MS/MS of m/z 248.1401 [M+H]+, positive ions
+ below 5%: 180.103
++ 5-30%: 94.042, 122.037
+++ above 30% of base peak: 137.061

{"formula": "C13H17N3O2", "precursor_ion": "C13H18N3O2+", "smiles": "COc1ccc(CNCCn2ccnc2)cc1O", "instrument": "Bruker timsTOF Pro 2", "collision_energy": "20/40/60 eV combined", "ccs": "151.4"}
